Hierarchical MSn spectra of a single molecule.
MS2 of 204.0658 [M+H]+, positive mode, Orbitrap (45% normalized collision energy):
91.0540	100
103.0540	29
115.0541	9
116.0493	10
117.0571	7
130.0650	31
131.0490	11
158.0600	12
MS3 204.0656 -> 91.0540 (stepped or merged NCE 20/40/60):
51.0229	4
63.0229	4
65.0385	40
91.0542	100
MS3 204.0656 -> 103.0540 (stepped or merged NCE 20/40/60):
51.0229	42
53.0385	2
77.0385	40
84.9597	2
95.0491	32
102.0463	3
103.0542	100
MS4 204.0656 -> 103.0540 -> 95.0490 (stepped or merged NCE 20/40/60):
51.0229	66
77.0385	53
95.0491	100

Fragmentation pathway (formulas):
C11H10NO3+ -(C4H3NO3)-> C7H7+
formula	C11H9NO3
smiles	O=C(O)c1ncc(Cc2ccccc2)o1
